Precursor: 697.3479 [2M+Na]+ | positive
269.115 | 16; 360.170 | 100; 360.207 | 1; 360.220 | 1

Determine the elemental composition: C20H23N3O2. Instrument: Bruker timsTOF Pro 2. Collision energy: 60 eV. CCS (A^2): 259.7.
